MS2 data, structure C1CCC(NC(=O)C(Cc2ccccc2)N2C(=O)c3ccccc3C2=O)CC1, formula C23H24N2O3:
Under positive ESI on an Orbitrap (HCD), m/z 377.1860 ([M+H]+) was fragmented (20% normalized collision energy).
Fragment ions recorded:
large, > 30 %: 250.0859; 377.1864
medium, 5–30 %: 100.1116; 278.0815
